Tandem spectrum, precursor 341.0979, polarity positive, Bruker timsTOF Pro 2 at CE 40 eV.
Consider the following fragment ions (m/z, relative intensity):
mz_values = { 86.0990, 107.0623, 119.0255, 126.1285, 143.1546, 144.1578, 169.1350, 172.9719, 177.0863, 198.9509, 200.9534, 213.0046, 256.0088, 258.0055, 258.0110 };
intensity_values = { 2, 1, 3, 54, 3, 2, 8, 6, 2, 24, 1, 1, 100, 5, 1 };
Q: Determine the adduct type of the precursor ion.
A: [M+H]+
Q: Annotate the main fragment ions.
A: 256.0088 C9H11BrN3O+; 198.9509 C6H4BrN2O+; 126.1285 C8H16N+
Q: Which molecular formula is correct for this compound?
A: C14H21BrN4O
Q: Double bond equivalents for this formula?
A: 6
Q: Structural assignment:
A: CC(CN1CCCCC1)NC(=O)Nc1ccncc1Br
